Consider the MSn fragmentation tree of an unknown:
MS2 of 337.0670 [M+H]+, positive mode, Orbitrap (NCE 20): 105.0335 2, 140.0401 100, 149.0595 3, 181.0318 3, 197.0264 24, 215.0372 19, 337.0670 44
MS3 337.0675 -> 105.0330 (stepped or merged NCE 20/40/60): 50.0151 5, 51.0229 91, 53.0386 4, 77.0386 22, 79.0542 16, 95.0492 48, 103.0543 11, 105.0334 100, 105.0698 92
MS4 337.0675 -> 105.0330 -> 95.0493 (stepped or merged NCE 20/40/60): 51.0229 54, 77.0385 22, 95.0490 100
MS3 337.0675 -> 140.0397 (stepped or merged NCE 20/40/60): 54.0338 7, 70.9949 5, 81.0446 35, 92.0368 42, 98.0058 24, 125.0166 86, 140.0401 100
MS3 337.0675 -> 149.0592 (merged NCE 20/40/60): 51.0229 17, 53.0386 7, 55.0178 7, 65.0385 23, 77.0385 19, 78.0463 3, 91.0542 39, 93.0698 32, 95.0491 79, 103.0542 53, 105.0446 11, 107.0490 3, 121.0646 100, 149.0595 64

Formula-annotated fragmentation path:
C15H17N2O3S2+ -(C8H12N2O2S2)-> C7H5O+
C15H17N2O3S2+ -(C9H9O3S)-> C6H8N2S+
{"formula": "C15H16N2O3S2", "smiles": "c1ccc2c(c1S(=O)(=O)Nc1ccc(SC)cn1)OCCC2"}
